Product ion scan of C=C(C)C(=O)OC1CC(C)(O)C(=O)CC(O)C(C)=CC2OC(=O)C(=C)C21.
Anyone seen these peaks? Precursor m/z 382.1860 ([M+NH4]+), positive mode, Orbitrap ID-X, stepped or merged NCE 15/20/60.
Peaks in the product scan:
[43.018,13%] = C2H3O+,
[91.054,18%],
[95.049,25%],
[105.070,13%],
[117.070,11%],
[129.070,12%],
[131.085,9%],
[145.101,17%],
[169.101,13%],
[171.117,12%],
[173.096,12%] = C12H13O+,
[175.076,11%],
[187.112,17%] = C13H15O+,
[197.096,11%] = C14H13O+,
[201.091,9%],
[215.107,100%] = C14H15O2+,
[233.118,35%] = C14H17O3+,
[243.102,30%] = C15H15O3+,
[261.112,52%] = C15H17O4+,
[279.123,43%] = C15H19O5+
